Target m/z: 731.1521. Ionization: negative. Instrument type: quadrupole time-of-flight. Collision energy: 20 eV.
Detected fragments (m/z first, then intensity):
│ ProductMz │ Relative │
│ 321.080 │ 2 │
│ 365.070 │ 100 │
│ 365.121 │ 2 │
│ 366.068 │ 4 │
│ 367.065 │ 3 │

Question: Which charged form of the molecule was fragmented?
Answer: [2M-H]-
Question: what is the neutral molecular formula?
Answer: C18H14N4O3S
